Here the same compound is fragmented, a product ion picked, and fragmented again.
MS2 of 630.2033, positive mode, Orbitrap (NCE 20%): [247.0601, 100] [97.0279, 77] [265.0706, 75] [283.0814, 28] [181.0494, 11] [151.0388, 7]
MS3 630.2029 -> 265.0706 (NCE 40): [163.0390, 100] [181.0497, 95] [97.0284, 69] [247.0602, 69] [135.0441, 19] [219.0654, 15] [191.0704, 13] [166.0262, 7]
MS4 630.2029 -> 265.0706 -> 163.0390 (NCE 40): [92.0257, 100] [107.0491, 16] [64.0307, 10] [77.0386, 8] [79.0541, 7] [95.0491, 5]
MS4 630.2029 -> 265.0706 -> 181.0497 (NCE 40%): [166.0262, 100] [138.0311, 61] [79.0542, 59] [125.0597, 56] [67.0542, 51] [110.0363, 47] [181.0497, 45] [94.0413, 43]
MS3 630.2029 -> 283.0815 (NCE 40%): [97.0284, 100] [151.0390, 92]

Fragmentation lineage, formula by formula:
C27H36NO16+ -(C14H23NO10)-> C13H13O6+ -(C4H6O3)-> C9H7O3+
C27H36NO16+ -(C14H23NO10)-> C13H13O6+ -(C4H4O2)-> C9H9O4+
C27H36NO16+ -(C14H21NO9)-> C13H15O7+
Adduct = [M+NH4]+
Formula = C27H32O16
Class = Phenylpropanoids and polyketides > Tannins > Hydrolyzable tannins
Smiles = COc1cc(C(=O)OCC2(O)COC(OC3C(Oc4ccc(C(=O)O)cc4OC)OC(CO)C(O)C3O)C2O)ccc1O
